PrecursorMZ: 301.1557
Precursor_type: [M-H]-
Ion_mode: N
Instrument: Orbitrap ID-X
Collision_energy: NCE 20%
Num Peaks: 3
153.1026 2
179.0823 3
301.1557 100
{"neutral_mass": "302.1630", "candidate_formulas": "C17H22N2O3 (-0.2 ppm), C10H22N8OS (-2.5 ppm), C14H23FN2O4 (-4.0 ppm); 13 CHNOPSFCl formulas within 5 ppm", "formula": "C17H22N2O3", "smiles": "COc1ccc(CC(=O)NNC2=CC(=O)CC(C)(C)C2)cc1"}
